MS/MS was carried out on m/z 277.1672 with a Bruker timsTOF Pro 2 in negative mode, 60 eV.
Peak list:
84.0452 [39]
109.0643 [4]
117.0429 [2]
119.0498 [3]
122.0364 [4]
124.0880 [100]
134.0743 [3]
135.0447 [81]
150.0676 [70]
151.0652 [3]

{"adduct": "[M-H]-", "precursor_ion": "C14H21N4O2-", "fragments": "150.0676 C7H8N3O-; 135.0447 C8H7O2-; 124.0880 C6H10N3-", "formula": "C14H22N4O2", "smiles": "CCc1[nH]nc(NC(=O)C(CC)N2CCCC2=O)c1C"}
